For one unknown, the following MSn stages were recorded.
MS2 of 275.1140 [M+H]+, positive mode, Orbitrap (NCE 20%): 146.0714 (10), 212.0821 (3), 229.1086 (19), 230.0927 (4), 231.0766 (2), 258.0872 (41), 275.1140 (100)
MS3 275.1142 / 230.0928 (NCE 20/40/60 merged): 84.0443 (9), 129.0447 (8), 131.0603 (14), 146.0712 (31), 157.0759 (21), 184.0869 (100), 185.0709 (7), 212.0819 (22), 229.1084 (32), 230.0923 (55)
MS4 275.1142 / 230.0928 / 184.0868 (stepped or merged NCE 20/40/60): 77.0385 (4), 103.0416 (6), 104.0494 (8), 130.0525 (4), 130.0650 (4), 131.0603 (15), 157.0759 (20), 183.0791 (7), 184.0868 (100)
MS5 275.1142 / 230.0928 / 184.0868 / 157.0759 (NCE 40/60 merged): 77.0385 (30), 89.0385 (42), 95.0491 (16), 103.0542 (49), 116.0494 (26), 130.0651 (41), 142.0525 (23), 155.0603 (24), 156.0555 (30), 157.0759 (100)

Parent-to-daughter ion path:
C13H15N4O3+, minus CH3NO gives C12H12N3O2+, minus CH2O2 gives C11H10N3+, minus CHN gives C10H9N2+
Determine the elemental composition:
C13H14N4O3
Structure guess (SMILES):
C(N)(=O)CCC(Nc1ncnc2ccccc12)C(=O)O
